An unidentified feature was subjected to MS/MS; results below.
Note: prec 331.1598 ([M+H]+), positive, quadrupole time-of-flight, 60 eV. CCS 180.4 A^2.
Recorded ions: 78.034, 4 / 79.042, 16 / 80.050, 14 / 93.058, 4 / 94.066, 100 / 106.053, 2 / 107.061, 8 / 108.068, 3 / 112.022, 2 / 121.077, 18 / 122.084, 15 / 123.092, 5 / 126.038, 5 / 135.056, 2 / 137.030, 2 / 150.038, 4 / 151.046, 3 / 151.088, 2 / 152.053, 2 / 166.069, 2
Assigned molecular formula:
C17H22N4OS
Compound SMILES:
Cc1csc(C2CCCN(C(=O)c3ccnc(N(C)C)c3)C2)n1
